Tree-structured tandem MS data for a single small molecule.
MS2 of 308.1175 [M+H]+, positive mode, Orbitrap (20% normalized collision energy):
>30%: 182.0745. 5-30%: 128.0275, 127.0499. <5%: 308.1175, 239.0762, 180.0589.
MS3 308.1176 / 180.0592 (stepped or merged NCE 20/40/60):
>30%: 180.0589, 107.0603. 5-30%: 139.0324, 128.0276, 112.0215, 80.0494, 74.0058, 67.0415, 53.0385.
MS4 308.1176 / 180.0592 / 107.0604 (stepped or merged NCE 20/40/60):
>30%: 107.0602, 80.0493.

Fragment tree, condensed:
C13H18N5O2S+, minus C5H8N2O2 gives C8H10N3S+, minus C2H3NS gives C6H7N2+
Which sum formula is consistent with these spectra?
C13H17N5O2S
Proposed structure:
N1(c2nc(C)ns2)CCC(Oc2ncc(OC)cn2)CC1
